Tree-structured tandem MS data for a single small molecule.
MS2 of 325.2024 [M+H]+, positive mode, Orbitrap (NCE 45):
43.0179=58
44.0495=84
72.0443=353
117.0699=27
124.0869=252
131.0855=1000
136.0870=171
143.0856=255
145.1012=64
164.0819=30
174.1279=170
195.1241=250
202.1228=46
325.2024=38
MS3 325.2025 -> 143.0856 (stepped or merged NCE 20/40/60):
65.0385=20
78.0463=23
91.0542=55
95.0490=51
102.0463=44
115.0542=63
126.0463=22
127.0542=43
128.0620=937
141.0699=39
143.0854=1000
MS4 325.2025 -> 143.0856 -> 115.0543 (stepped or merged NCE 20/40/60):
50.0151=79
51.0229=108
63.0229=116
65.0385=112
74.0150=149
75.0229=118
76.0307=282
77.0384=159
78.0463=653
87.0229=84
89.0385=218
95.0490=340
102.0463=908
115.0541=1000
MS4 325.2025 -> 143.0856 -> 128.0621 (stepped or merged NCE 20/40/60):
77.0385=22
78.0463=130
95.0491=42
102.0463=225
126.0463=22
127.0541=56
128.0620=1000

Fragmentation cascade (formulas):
C19H25N4O+ -(C8H14N4O)-> C11H11+ -(C2H4)-> C9H7+
C19H25N4O+ -(C8H14N4O)-> C11H11+ -(CH3)-> C10H8+
1. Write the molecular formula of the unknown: C19H24N4O
2. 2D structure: C(=O)(Cn1nnc2c1CCCC2)N(C)C1CCCc2ccccc21
